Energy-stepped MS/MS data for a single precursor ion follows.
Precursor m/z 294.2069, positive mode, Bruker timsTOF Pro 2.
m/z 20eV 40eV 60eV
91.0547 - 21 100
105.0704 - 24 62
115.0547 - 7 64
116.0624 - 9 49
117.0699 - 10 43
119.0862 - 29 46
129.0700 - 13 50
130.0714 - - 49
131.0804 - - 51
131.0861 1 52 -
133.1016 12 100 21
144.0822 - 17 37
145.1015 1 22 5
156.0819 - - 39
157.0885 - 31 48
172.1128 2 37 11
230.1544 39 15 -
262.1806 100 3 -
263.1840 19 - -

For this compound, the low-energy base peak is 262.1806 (C16H24NO2+) and the high-energy base peak is 91.0547 (C7H7+).
ADDUCT: [M+H]+
FRAGMENTS: 262.1806 C16H24NO2+; 230.1544 C15H20NO+; 172.1128 C12H14N+; 157.0885 C11H11N+; 156.0819 C11H10N+; 145.1015 C11H13+; 144.0822 C10H10N+; 133.1016 C10H13+
FORMULA: C17H27NO3
SMILES: COC(CN1CC(c2cc(C)ccc2C)OCC1C)OC
